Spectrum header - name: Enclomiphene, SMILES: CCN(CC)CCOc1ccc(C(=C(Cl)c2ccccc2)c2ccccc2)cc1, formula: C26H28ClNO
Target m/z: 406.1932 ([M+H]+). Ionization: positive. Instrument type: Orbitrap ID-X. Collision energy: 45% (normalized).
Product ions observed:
44.0493 148 C2H6N+
58.0648 387 C3H8N+
72.0804 375 C4H10N+
86.0960 51 C5H12N+
100.1116 999 C6H14N+
